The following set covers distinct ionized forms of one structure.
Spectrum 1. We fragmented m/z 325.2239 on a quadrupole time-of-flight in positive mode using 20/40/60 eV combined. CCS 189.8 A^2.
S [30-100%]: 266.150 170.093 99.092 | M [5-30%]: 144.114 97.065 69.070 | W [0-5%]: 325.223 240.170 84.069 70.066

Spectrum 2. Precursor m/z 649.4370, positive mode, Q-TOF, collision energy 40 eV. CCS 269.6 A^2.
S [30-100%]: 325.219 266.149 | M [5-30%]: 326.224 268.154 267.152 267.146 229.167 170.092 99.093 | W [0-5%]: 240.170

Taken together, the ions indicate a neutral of 324.2166 from 325.2239 as [M+H]+, 324.2149 from 649.4370 as [2M+H]+.
Question: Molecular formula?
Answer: C16H28N4O3
Question: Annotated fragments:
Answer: from the [M+H]+ precursor, 266.150 C13H20N3O3+, 170.093 C7H12N3O2+, 144.114 C6H14N3O+, 99.092 C5H11N2+, 69.070 C5H9+
Question: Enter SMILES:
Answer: CCCNC(=O)NC(=O)CN1CCN(C(=O)C2CCCC2)CC1
